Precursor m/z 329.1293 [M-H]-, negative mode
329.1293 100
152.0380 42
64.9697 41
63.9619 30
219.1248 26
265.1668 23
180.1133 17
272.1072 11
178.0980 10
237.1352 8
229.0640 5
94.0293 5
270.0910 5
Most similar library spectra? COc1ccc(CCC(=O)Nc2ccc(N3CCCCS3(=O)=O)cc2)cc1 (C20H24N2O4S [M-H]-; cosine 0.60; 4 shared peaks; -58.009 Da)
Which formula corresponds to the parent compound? C13H22N4O4S
Elemental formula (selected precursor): C13H21N4O4S-
Which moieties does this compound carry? amide, sulfonamide, pyridine
SMILES: O=C(CN(C)c1cccc(S(=O)(=O)NCCOCC)n1)NC
Instrument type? Orbitrap ID-X
Which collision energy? merged NCE 20/30/60
